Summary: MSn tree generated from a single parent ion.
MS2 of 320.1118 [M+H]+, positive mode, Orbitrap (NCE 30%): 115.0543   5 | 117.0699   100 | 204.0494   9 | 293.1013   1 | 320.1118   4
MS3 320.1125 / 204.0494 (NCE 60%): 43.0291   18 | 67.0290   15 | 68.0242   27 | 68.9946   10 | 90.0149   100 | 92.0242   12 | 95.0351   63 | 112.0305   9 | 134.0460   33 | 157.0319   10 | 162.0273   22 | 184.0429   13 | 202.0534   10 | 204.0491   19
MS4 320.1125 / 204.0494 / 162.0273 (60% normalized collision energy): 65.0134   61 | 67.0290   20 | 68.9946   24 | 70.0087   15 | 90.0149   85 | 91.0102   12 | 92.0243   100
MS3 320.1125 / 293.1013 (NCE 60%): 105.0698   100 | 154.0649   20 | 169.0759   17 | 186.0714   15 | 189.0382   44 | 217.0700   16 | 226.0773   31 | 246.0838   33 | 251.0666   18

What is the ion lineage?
C15H13F3N5+, minus C9H8 gives C6H5F3N5+, minus CH2N2 gives C5H3F3N3+
C15H13F3N5+, minus CHN gives C14H12F3N4+
{"formula": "C15H12F3N5", "smiles": "C1c2ccccc2C1CNc1cc(C(F)(F)F)nc2ncnn12"}
